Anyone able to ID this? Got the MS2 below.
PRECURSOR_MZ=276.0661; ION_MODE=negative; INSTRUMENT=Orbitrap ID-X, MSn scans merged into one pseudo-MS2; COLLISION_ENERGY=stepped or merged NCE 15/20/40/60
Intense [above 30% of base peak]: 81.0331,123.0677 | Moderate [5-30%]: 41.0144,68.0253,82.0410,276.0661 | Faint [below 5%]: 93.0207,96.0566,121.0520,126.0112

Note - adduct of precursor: [M-H]-
Give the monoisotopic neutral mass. 277.0730
Formula, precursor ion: C12H11ClN5O-
What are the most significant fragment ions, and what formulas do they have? 123.0677 C5H7N4-, 82.0410 C3H4N3-, 81.0331 C3H3N3-
Ion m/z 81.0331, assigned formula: C3H3N3-
Mass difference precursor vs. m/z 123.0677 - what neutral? C7H4ClNO
Which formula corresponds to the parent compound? C12H12ClN5O
Hydrogen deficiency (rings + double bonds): 9
Substructures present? urea, benzene ring, aryl chloride
Give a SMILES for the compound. O=C(Nc1ccccc1Cl)N1CCn2cnnc2C1
